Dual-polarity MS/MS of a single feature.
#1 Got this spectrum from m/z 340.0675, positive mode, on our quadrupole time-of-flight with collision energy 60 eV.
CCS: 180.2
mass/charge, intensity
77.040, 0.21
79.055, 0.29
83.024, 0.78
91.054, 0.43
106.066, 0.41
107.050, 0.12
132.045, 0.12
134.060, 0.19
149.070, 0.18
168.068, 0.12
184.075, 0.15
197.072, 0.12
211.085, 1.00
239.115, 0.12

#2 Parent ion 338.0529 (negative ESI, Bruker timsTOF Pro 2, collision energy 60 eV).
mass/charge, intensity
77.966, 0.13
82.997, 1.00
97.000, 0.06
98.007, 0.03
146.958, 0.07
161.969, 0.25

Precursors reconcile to 339.0602 from 340.0675 as [M+H]+; 339.0602 from 338.0529 as [M-H]-.
Molecular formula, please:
C15H17NO4S2
MS2 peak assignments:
from the [M-H]- precursor, 161.969 C4H4NO2S2-; 146.958 C4H3O2S2-; 82.997 C4H3S-; 77.966 NO2S-
Structure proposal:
Cc1cc(C)cc(CC(NS(=O)(=O)c2ccsc2)C(=O)O)c1
